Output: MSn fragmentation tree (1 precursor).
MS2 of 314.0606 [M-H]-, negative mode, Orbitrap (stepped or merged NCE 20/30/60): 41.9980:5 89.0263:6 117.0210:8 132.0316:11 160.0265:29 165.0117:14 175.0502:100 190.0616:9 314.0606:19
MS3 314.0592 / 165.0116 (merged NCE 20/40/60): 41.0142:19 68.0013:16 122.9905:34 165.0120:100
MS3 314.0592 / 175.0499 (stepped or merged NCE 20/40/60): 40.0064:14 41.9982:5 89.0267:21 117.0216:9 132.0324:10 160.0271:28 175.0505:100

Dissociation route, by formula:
C15H12N3O3S-, minus C8H7NO2 gives C7H5N2OS-
Question: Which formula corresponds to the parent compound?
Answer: C15H13N3O3S
Question: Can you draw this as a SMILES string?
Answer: COc1ccccc1C(=O)Nc1nnc(Cc2cccs2)o1
